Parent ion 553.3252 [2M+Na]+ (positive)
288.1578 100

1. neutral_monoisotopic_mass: 265.1678
2. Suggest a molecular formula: C15H23NO3
3. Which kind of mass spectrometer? Bruker timsTOF Pro 2
4. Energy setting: stepped 20/40/60 eV
5. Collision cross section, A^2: 242.2
